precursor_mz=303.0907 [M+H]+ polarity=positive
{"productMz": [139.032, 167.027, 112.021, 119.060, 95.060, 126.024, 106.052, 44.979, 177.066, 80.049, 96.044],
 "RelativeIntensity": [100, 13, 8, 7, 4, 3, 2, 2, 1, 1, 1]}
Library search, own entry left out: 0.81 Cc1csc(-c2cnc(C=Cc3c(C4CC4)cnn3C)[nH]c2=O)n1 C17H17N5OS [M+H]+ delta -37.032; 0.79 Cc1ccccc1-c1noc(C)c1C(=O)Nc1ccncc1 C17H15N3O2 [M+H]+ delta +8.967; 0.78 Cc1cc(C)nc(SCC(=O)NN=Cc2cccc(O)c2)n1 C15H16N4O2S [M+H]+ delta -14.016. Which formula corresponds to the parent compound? C14H14N4O2S. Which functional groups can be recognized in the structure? amide, imide, urea, thioether, benzene ring. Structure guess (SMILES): Cc1ccc(SCC(=O)NC(=O)Nc2ccccc2)nn1. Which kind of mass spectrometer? Orbitrap ID-X. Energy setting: NCE 60.
